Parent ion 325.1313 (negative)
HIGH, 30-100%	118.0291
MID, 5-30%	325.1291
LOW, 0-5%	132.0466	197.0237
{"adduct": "[M-H]-", "formula": "C17H18N4O3", "fragments": "118.0291 C7H4NO-", "smiles": "Cn1nccc1C1OCCC1NC(=O)COc1ccccc1C#N", "instrument": "Bruker timsTOF Pro 2", "collision_energy": "20/40/60 eV combined", "ccs": "186.6"}
